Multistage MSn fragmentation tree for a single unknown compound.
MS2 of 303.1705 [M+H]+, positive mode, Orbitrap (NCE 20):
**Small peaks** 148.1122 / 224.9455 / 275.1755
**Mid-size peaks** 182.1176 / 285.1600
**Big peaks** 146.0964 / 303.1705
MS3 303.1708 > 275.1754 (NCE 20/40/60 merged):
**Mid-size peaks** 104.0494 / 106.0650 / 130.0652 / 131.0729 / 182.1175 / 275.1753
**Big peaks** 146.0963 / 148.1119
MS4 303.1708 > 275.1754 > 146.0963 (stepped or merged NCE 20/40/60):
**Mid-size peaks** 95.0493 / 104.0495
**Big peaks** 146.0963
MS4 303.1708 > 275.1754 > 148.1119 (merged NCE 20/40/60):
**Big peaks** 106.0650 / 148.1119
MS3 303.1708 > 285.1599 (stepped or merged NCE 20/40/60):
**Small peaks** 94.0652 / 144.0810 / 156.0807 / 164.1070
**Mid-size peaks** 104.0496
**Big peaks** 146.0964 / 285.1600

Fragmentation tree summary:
C17H23N2O3+ -(CO)-> C16H23N2O2+ -(C6H11NO2)-> C10H12N+
C17H23N2O3+ -(CO)-> C16H23N2O2+ -(C6H9NO2)-> C10H14N+
C17H23N2O3+ -(H2O)-> C17H21N2O2+
Empirical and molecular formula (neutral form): C17H22N2O3. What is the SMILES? c1ccc(N2CCCC(N3CCCC(C(=O)O)C3)C2=O)cc1.
